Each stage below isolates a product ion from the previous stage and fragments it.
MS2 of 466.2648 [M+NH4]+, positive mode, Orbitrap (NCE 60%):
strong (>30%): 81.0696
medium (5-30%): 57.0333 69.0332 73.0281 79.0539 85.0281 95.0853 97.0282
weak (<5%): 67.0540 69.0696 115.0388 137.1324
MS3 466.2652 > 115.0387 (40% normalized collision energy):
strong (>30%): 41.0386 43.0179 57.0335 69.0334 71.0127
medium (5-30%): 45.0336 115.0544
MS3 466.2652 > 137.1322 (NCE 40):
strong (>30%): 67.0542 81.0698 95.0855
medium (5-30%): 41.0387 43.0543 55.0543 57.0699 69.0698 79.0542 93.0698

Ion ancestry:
C21H40NO10+ -(C16H33NO7)-> C5H7O3+
C21H40NO10+ -(C11H23NO10)-> C10H17+
What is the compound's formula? C21H36O10. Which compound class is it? Fatty acyl glycosides. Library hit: (R)-Linalyl beta-vicianoside. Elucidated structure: OC1COC(OCC2OC(OC(C)(C=C)CCC=C(C)C)C(O)C(O)C2O)C(O)C1O.
